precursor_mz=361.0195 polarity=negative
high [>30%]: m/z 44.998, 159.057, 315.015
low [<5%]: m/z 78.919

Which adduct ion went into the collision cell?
[M+HCOO]-
What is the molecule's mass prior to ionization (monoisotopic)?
316.0211
Q: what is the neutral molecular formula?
C15H13BrN2O
Deduce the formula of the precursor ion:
C16H14BrN2O3-
Peaks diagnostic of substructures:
78.919 = bromide
Suggested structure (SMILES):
CC1(c2ccc(Br)cc2)NC(=O)c2ccccc2N1
Which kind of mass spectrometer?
Orbitrap ID-X
Which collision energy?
NCE 20
